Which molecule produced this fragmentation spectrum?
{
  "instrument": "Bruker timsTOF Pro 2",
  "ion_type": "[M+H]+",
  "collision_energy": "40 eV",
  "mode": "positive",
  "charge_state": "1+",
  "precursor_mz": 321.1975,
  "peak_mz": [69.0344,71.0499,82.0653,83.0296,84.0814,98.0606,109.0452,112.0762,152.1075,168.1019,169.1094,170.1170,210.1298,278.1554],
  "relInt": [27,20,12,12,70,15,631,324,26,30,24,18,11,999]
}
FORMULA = C18H25FN2O2
GROUPS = amide, secondary amine, benzene ring, piperidine, pyrrolidine, aryl fluoride
SMILES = CC1NCCC1C(=O)N1CCC(OCc2ccc(F)cc2)CC1
